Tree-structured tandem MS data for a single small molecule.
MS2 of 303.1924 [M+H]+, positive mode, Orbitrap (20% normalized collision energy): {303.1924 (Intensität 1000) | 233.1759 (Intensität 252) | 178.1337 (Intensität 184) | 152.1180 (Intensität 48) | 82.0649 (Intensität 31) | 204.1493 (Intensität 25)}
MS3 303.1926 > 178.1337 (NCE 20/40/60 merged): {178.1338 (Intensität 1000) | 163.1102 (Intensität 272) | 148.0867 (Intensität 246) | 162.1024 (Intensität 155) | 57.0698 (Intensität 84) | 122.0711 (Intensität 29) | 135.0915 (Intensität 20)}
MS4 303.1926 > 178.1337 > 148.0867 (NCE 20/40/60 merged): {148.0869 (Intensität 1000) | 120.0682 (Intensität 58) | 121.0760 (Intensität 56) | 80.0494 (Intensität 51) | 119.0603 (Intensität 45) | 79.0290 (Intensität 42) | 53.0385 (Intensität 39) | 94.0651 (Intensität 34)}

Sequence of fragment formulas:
C15H23N6O+ -(C5H7N3O)-> C10H16N3+ -(C2H6)-> C8H10N3+
Give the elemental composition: C15H22N6O. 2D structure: CC(C)(C)c1ccc(N2CCN(Cc3ncon3)CC2)nn1.
